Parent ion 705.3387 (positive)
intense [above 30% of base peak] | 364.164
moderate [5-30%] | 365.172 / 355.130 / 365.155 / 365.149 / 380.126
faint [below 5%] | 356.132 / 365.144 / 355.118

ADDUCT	[2M+Na]+
FORMULA	C19H23N3O3
FRAGMENTS	364.164 C19H23N3NaO3+
INSTRUMENT	Bruker timsTOF Pro 2
COLLISION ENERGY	40 eV
CCS	254.6
